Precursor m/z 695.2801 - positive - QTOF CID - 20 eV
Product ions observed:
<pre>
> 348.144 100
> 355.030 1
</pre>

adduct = [2M+H]+
formula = C17H16F3N5
